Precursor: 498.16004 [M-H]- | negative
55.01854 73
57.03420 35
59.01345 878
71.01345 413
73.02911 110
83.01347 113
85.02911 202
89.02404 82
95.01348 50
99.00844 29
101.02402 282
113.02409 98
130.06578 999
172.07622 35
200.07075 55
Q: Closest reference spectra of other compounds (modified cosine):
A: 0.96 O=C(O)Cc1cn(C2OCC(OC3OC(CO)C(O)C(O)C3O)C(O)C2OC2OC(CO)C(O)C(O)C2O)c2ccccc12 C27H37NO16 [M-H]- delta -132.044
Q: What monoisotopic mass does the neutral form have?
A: 499.1690
Q: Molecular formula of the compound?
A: C22H29NO12
Q: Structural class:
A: Nucleoside and nucleotide analogues / 1-pyranosylindoles
Q: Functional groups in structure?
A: carboxylic acid, alcohol, glycoside, benzene ring, indole
Q: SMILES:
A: O=C(O)Cc1cn(C2OC(CO)C(O)C(O)C2OC2OC(CO)C(O)C(O)C2O)c2ccccc12
Q: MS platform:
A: Orbitrap ID-X
Q: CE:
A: 60% (normalized)
